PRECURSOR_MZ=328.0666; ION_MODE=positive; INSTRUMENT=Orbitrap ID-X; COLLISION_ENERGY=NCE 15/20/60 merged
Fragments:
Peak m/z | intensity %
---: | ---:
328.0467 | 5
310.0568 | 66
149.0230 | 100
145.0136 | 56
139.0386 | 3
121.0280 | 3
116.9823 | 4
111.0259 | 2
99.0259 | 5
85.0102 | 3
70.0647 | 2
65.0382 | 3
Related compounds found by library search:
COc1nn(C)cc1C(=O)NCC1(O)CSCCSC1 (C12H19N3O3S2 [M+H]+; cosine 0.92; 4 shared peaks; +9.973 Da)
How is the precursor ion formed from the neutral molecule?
[M+H]+
Which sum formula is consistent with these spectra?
C14H17NO4S2
Fragment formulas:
310.0568 C14H16NO3S2+, 149.0230 C8H5O3+, 145.0136 C6H9S2+, 121.0280 C7H5O2+, 116.9823 C4H5S2+, 99.0259 C5H7S+, 85.0102 C4H5S+
Losses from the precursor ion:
H2O (water) to 310.0568
Present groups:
amide, alcohol, thioether, benzene ring
Top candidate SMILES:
O=C(NCC1(O)CSCCSC1)c1ccc2c(c1)OCO2
